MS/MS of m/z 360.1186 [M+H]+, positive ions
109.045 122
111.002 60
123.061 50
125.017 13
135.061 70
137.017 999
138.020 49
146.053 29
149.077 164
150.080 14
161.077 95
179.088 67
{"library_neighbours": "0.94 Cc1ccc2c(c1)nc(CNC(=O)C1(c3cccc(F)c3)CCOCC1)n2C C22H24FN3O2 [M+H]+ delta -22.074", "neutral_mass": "359.1104", "formula": "C18H18FN3O2S", "smiles": "O=C(NCc1cn2ccsc2n1)C1(c2cccc(F)c2)CCOCC1", "instrument": "Bruker timsTOF Pro 2", "collision_energy": "40 eV", "ccs": "183.5"}
